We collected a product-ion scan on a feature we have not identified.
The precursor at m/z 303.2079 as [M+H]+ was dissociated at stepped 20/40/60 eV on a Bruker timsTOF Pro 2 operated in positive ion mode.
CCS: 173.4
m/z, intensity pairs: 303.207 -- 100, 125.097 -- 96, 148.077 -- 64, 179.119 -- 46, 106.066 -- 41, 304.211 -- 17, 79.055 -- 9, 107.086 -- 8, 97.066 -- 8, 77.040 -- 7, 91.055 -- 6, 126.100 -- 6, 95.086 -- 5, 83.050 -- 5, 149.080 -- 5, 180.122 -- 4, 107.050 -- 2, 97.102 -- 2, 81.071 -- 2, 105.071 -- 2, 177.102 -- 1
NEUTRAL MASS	302.1994
PRECURSOR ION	C18H27N2O2+
FRAGMENTS	179.119 C10H15N2O+; 148.077 C9H10NO+; 125.097 C8H13O+; 107.086 C8H11+; 106.066 C7H8N+; 97.066 C6H9O+; 79.055 C6H7+; 77.040 C6H5+
DIAGNOSTIC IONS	91.055 = benzyl/tropylium, 77.040 = phenyl
FORMULA	C18H26N2O2
RDBE	7
GROUPS	amide, tertiary amine, benzene ring
SMILES	O=C(C)Nc1cccc(CN(C)C2C3CCOC3C2(C)C)c1
